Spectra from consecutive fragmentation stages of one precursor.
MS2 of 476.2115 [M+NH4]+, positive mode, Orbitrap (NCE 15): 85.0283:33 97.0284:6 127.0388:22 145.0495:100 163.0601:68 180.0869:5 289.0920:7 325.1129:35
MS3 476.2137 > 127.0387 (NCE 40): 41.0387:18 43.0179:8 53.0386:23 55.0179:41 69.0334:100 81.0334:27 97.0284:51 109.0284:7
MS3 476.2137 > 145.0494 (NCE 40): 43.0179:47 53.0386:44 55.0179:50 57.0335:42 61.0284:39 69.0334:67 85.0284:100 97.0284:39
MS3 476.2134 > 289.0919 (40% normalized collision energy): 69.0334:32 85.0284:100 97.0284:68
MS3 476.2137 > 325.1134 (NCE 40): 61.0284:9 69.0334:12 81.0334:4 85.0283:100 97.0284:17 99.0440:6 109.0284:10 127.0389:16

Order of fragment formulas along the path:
C21H34NO11+ -(C15H27NO8)-> C6H7O3+
C21H34NO11+ -(C15H25NO7)-> C6H9O4+
C21H34NO11+ -(C9H17NO3)-> C12H17O8+
C21H34NO11+ -(C9H13NO)-> C12H21O10+
Question: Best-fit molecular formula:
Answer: C21H30O11
Question: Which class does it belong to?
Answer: Organooxygen compounds / Carbohydrates and carbohydrate conjugates
Question: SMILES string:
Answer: C=CCc1ccc(OC2OC(COC3OC(CO)C(O)C(O)C3O)C(O)C(O)C2O)cc1
Question: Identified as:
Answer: 2-(hydroxymethyl)-6-[[3,4,5-trihydroxy-6-(4-prop-2-enylphenoxy)oxan-2-yl]methoxy]oxane-3,4,5-triol
